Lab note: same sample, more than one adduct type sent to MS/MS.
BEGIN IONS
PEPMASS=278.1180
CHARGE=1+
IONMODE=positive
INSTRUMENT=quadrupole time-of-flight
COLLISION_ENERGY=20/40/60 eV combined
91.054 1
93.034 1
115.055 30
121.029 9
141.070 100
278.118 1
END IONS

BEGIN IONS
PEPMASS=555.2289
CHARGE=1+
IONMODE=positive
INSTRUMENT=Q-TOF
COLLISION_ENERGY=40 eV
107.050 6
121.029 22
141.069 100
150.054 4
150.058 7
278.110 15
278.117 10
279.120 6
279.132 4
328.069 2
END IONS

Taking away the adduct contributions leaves 277.1107 from 278.1180 as [M+H]+, 277.1108 from 555.2289 as [2M+H]+.
formula	C18H15NO2
fragments	from the [2M+H]+ precursor, 278.117 C18H16NO2+; 150.054 C8H8NO2+; 141.069 C11H9+; 121.029 C7H5O2+; 107.050 C7H7O+
smiles	c1cccc2ccc(CNC(=O)c3cccc(O)c3)cc12
